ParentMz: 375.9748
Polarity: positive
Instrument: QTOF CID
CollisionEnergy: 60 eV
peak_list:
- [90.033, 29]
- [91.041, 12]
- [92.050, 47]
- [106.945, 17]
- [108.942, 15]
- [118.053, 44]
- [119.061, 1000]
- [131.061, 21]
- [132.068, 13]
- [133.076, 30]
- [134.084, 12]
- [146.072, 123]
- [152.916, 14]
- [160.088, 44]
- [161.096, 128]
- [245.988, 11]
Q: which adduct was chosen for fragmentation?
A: [M+H]+
Q: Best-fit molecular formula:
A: C13H11Cl2N3O2S2
Q: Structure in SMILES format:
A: CN(C)c1ccc(C#N)c(NS(=O)(=O)c2cc(Cl)sc2Cl)c1
